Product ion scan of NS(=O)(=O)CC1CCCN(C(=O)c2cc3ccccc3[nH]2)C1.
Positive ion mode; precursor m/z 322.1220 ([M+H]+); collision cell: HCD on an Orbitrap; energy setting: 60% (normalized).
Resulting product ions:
dominant (30-100%): 81.0698 [C6H9+] 144.0443 [C9H6NO+]
intermediate (5-30%): 44.0495 [C2H6N+] 79.0541 [C6H7+] 89.0385 96.0807 [C6H10N+] 98.0964 [C6H12N+] 116.0494 [C8H6N+] 134.0600 162.0584 [C6H12NO2S+] 179.0849 [C6H15N2O2S+]
minor (0-5%): 82.0287 [C4H4NO+]
